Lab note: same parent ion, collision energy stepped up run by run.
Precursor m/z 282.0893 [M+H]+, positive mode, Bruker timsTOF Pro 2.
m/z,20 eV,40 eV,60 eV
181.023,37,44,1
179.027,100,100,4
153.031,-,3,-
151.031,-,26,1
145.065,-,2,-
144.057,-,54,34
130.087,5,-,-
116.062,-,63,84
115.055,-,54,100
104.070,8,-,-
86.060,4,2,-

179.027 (C10H8ClO+) rules the low-energy spectrum, and 115.055 (C9H7+) rules the high-energy one.
{"fragments": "179.027 C10H8ClO+; 151.031 C9H8Cl+; 116.062 C9H8+; 115.055 C9H7+", "formula": "C14H16ClNO3", "smiles": "CC(NC(=O)C(C)(C)O)c1cc2cc(Cl)ccc2o1"}
